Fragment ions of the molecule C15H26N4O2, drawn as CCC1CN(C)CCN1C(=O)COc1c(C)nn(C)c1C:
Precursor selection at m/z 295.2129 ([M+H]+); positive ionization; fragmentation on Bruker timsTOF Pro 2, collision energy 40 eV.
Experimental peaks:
over 30%: 139.087 129.139 125.072 123.092 98.097 98.084 98.061 84.081
5 to 30%: 155.119 127.124 127.087 112.100 109.077 97.076 96.082 86.097
